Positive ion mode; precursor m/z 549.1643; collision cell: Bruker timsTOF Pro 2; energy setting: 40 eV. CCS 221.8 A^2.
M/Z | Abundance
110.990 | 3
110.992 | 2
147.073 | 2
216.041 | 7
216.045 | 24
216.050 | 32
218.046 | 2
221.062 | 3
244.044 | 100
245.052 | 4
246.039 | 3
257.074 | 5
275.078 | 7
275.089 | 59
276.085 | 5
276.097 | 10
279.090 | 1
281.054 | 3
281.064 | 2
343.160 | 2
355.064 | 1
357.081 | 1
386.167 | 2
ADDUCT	[2M+H]+
NEUTRAL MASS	274.0776
FORMULA	C14H14N2O2S
SMILES	CNC(=O)Cc1ccc(NC(=O)c2cccs2)cc1
NAME	N-{4-[(methylcarbamoyl)methyl]phenyl}thiophene-2-carboxamide
